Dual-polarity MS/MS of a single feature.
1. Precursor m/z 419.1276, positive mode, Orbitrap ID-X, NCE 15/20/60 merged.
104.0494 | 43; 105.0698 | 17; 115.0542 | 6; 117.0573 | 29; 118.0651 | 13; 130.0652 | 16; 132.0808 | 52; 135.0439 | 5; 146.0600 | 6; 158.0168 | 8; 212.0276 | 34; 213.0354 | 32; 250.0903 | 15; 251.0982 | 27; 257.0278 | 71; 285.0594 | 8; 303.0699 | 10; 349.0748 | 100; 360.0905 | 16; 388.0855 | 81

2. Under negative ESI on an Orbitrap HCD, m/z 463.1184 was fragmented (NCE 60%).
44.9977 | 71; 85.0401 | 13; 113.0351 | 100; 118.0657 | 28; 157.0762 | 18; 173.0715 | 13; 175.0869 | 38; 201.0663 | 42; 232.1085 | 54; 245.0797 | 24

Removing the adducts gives 418.1203 from 419.1276 as [M+H]+, 418.1202 from 463.1184 as [M+HCOO]-.
FORMULA	C20H20ClFN4O3
FRAGMENTS	from the [M+H]+ precursor, 388.0855 C19H16ClFN3O3+, 257.0278 C14H7ClFN2+, 212.0276 C10H8ClFNO+, 132.0808 C9H10N+, 104.0494 C7H6N+
SMILES	CNC(=O)CNC(=O)c1cccc(NC2CCN(c3ccc(Cl)c(F)c3)C2=O)c1
